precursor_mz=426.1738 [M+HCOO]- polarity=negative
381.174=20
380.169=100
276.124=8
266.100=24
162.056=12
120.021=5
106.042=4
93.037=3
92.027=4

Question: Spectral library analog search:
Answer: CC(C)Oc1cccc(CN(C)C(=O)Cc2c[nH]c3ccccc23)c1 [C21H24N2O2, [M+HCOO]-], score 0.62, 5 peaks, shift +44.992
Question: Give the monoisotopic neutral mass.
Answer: 381.1752
Question: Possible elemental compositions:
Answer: C18H28ClN5S (+0.5 ppm), C20H25F2NO4 (+1.1 ppm), C15H23N7O5 (-1.2 ppm), C18H33ClFNS2 (+7.6 ppm); 65 CHNOPSFCl formulas within 10 ppm
Question: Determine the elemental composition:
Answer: C20H25F2NO4
Question: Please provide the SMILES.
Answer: CC(C)(C)OC(=O)COc1ccc(C(=O)NC2CC3(C2)CC(F)(F)C3)cc1
Question: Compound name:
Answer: tert-butyl 2-[4-({6,6-difluorospiro[3.3]heptan-2-yl}carbamoyl)phenoxy]acetate
Question: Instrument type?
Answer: Bruker timsTOF Pro 2
Question: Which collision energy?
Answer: stepped 20/40/60 eV
Question: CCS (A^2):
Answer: 206.4
